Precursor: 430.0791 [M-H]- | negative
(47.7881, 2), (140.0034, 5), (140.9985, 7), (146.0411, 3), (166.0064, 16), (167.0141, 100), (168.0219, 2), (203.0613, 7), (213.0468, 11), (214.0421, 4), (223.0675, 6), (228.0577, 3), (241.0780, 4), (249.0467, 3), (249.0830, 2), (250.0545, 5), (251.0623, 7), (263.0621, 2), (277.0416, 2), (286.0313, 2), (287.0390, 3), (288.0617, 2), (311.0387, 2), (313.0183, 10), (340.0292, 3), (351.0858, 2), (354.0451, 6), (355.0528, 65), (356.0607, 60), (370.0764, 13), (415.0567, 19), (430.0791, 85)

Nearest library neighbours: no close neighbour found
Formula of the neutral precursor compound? C21H19ClFN3O2S
Which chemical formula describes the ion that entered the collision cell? C21H18ClFN3O2S-
What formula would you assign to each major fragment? 415.0567 C20H15ClFN3O2S-; 370.0764 C19H14ClFN3O2-; 356.0607 C18H12ClFN3O2-; 313.0183 C16H7ClFN2O2-; 213.0468 C12H6FN2O-
In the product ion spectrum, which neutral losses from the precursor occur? CH3 (a methyl radical) to 415.0567
Rings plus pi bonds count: 13
Suggested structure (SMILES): COc1ccc(Nc2c(C(=O)N3CCSCC3)cnc3ccc(F)cc23)cc1Cl
Instrument: Orbitrap ID-X, MSn scans merged into one pseudo-MS2
Energy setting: stepped or merged NCE 20/40/45/60
